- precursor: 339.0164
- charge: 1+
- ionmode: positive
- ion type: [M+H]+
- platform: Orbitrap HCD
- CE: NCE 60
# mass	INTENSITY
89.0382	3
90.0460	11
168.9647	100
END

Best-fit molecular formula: C14H15BrN2OS. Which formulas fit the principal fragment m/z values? 168.9647 C7H6Br+; 90.0460 C7H6+. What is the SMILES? CCc1c(C)[nH]c(SCc2ccc(Br)cc2)nc1=O.
